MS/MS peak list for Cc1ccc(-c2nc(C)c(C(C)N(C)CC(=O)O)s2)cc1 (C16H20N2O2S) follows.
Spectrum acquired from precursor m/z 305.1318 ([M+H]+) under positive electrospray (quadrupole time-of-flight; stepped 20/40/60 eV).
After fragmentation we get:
70.0654   2 [C4H8N+]; 73.0109   4; 91.0547   2 [C7H7+]; 116.0713   29 [C5H10NO2+]; 118.0660   14; 190.0692   100 [C11H12NS+]; 192.0661   6; 305.1322   17 [C16H21N2O2S+]
Ion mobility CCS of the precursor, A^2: 173.9
